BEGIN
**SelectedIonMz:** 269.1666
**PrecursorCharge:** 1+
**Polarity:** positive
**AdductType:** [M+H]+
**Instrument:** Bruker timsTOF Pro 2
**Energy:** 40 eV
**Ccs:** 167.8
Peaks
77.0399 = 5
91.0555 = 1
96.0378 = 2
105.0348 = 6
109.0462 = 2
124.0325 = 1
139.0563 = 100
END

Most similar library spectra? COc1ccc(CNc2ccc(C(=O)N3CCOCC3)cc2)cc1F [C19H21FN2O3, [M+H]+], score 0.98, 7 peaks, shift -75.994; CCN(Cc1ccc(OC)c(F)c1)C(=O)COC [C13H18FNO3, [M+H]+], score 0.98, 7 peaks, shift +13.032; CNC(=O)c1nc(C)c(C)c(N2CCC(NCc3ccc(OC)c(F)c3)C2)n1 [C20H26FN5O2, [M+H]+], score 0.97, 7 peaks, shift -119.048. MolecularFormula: C14H21FN2O2. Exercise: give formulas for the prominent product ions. 139.0563 C8H8FO+. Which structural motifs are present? alcohol; methoxy; tertiary amine; benzene ring; piperazine; aryl fluoride. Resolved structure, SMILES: COc1ccc(CN2CCN(CCO)CC2)cc1F. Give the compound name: 2-{4-[(3-fluoro-4-methoxyphenyl)methyl]piperazin-1-yl}ethan-1-ol.
